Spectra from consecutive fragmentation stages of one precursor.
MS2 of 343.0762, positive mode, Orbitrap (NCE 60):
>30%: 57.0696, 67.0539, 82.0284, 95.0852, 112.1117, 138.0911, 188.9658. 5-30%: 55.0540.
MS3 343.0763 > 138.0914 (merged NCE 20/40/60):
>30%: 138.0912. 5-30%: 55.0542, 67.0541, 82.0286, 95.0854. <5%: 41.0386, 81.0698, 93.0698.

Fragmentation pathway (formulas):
C13H20BrN4O2+ -(C5H8BrN3O)-> C8H12NO+
{"adduct": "[M+H]+", "formula": "C13H19BrN4O2", "smiles": "CC1(C)CN(C(=O)NCc2ncc(Br)cn2)CCC1O"}
